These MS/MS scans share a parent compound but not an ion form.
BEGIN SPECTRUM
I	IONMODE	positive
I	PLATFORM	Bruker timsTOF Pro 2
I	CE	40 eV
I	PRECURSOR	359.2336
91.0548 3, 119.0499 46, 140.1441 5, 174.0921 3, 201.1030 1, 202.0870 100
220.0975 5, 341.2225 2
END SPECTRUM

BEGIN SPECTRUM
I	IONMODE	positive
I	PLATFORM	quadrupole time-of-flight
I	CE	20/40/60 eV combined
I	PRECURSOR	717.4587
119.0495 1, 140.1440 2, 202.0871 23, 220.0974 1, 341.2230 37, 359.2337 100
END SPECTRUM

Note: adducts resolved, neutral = 358.2263 from 359.2336 as [M+H]+, 358.2257 from 717.4587 as [2M+H]+.
Formula: C21H30N2O3
Fragments: from the [M+H]+ precursor, 202.0870 C12H12NO2+; 174.0921 C11H12NO+; 140.1441 C9H18N+; 119.0499 C8H7O+
Smiles: O=C(NCC1(CCO)CCCCC1)c1cccc(CN2CCCC2=O)c1
